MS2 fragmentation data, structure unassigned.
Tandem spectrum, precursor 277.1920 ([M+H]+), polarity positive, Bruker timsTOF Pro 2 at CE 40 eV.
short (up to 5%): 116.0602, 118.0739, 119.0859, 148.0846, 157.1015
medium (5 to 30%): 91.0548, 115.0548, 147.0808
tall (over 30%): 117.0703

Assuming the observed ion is [M+H]+, M is 277.1920 - 1.0073 = 276.1847 Da.
Even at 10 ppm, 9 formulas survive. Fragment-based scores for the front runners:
C13H25FN2O3 -0.7 ppm, 4%
C16H24N2O2 +3.4 ppm, 97%
C11H25ClN6 +6.5 ppm, 14%
C13H28N2O2S -8.8 ppm, 3%
C9H21FN8O +9.0 ppm, 15%
Preferred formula C16H24N2O2 -- +3.4 ppm, RDBE 6, strongest fragment support.
Working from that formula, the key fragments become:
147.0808 C10H11O+, loss of C6H14N2O
117.0703 C9H9+, loss of C7H16N2O2
115.0548 C9H7+, loss of C7H18N2O2
91.0548 C7H7+, loss of C9H18N2O2; benzyl/tropylium
It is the C16H24N2O2 compound drawn as CC(N)C1CN(Cc2cccc3c2CCOC3)CCO1.
